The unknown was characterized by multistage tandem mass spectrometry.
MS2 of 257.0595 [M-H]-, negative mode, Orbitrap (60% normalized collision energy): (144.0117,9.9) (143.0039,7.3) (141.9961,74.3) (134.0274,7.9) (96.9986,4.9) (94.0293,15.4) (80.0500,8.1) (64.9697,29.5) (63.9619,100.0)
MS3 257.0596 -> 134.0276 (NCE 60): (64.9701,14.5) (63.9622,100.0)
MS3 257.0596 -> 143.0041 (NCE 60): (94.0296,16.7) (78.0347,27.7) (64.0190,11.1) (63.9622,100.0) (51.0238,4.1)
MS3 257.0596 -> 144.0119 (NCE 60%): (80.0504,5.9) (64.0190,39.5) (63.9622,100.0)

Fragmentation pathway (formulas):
C10H13N2O4S- -(C6H5NO2)-> C4H8NO2S-
C10H13N2O4S- -(C5H8NO2)-> C5H5NO2S-
C10H13N2O4S- -(C5H7NO2)-> C5H6NO2S-
Formula	C10H14N2O4S
Smiles	Cn1cc(S(=O)(=O)N2CCCC2)cc1C(=O)O
